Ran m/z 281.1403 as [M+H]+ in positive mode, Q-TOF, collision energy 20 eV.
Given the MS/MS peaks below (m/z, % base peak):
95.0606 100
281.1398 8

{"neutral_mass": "280.1324", "formula": "C16H16N4O", "fragments": "95.0606 C5H7N2+", "rdbe": "11", "smiles": "CN(Cc1nccn1C)C(=O)c1ccc2ccccc2n1", "name": "N-methyl-N-[(1-methyl-1H-imidazol-2-yl)methyl]quinoline-2-carboxamide"}
